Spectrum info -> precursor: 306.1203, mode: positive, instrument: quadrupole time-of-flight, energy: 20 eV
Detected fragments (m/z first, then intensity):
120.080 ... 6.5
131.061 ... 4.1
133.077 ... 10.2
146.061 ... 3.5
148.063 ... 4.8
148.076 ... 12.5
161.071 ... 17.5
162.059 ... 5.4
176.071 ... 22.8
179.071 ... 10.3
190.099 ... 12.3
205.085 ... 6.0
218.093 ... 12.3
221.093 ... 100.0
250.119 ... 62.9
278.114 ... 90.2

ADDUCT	[M+H]+
FORMULA	C13H15N5O4
SMILES	O(C)C(=O)COc1ccc(NC(=O)Cn2cnnn2)c(C)c1
NAME	methyl 2-{3-methyl-4-[2-(1H-1,2,3,4-tetrazol-1-yl)acetamido]phenoxy}acetate
